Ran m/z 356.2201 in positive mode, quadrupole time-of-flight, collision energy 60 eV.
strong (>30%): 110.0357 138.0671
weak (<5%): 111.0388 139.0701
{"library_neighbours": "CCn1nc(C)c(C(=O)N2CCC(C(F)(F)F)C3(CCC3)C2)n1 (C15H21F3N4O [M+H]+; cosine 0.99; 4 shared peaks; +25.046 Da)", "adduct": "[M+H]+", "formula": "C18H25N7O", "fragments": "138.0671 C6H8N3O+, 110.0357 C4H4N3O+", "smiles": "CCn1nc(C)c(C(=O)N2CC(c3nc(C4CC4)n[nH]3)C(C3CC3)C2)n1"}
